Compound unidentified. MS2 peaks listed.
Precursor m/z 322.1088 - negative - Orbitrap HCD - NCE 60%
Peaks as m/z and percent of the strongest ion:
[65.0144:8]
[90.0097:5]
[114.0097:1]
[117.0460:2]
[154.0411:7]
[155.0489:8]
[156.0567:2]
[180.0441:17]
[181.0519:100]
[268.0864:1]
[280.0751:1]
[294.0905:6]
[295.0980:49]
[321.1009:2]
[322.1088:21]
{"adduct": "[M-H]-", "neutral_mass": "323.1171", "precursor_ion": "C20H12N5-", "formula": "C20H13N5", "rdbe": "17", "smiles": "Cc1ccc(-c2c(C#N)c(N)n3c(nc4ccccc43)c2C#N)cc1", "name": "iFSP1"}
